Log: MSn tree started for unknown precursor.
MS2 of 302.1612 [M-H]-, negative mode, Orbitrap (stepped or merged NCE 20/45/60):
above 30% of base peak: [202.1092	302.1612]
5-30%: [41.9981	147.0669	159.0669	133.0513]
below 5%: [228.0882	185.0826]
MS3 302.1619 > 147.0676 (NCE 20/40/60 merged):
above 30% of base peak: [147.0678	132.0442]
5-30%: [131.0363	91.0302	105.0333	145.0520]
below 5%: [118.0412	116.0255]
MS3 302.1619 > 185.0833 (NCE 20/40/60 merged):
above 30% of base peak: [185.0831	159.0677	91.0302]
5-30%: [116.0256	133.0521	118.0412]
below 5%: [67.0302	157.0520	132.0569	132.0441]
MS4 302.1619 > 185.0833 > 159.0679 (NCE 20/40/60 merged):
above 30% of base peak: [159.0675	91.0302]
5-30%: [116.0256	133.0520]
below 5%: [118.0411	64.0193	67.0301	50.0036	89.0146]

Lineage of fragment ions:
C15H20N5O2- -(C8H13NO2)-> C7H7N4-
C15H20N5O2- -(C5H11NO2)-> C10H9N4- -(C2H2)-> C8H7N4-
formula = C15H21N5O2
smiles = CC(C)(C)OC(=O)N1CCN(c2ncnc3cc[nH]c23)CC1
